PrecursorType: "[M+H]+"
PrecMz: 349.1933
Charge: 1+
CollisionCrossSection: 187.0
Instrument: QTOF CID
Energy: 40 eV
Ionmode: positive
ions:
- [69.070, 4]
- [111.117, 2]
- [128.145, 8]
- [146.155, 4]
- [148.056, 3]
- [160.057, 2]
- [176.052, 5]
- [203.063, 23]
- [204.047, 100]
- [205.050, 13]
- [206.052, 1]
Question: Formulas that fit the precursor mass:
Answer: C19H25FN2O3 (+3.2 ppm), C13H27F3N2O5 (-3.4 ppm), C14H23F3N6O (-7.2 ppm); 40 CHNOPSFCl formulas within 10 ppm
Question: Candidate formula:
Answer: C19H25FN2O3
Question: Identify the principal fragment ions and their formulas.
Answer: 204.047 C11H7FNO2+, 203.063 C11H8FN2O+, 128.145 C8H18N+
Question: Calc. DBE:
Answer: 8
Question: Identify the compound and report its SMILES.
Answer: Cc1cc(F)cc2c(=O)c(C(=O)NCC(CCO)CC(C)C)c[nH]c12
